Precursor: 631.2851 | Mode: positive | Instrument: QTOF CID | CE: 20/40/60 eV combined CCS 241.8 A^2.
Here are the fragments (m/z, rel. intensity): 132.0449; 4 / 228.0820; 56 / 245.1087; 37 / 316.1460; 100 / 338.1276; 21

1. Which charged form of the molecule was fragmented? [2M+H]+
2. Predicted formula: C17H18FN3O2
3. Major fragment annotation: 316.1460 C17H19FN3O2+; 245.1087 C14H14FN2O+; 228.0820 C14H11FNO+; 132.0449 C8H6NO+
4. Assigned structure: CCNC(=O)NCc1cccc(NC(=O)c2cccc(F)c2)c1
5. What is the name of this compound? N-(3-{[(ethylcarbamoyl)amino]methyl}phenyl)-3-fluorobenzamide
